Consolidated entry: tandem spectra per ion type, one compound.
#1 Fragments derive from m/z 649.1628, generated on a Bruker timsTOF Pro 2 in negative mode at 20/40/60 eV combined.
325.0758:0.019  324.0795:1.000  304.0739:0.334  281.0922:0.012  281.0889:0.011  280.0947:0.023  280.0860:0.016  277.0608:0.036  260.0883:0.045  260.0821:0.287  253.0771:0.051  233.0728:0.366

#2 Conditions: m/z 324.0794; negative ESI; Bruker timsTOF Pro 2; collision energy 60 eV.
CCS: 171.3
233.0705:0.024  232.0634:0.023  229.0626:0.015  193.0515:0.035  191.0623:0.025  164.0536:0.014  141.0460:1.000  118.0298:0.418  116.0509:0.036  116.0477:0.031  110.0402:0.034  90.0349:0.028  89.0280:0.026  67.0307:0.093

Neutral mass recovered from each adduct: 325.0850 from 649.1628 as [2M-H]-; 325.0867 from 324.0794 as [M-H]-.
Q: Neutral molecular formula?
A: C17H12FN3O3
Q: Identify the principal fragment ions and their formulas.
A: from the [M-H]- precursor, 193.0515 C13H7NO-, 141.0460 C9H5N2-, 118.0298 C7H4NO-, 110.0402 C6H5FN-, 67.0307 C3H3N2-
Q: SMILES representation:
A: O=C(O)c1ccc(F)c(NC(=O)c2cccc(-n3cccn3)c2)c1
Q: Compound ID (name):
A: 4-fluoro-3-[3-(1H-pyrazol-1-yl)benzamido]benzoic acid
